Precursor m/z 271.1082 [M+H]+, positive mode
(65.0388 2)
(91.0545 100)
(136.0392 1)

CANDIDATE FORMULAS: C8H14N8OS (-0.8 ppm), C15H14N2O3 (+1.8 ppm), C9H15N6O2P (+5.6 ppm), C7H19ClN6OS (-7.5 ppm); 29 CHNOPSFCl formulas within 10 ppm
FORMULA: C15H14N2O3
FRAGMENTS: 91.0545 C7H7+
RDBE: 10
GROUPS: carboxylic acid; benzene ring
NAME: 2-{3-[2-(pyrazin-2-yl)prop-1-en-1-yl]phenoxy}acetic acid
SMILES: CC(=Cc1cccc(OCC(=O)O)c1)c1cnccn1
INSTRUMENT: Bruker timsTOF Pro 2
COLLISION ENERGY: 40 eV
CCS: 168.1
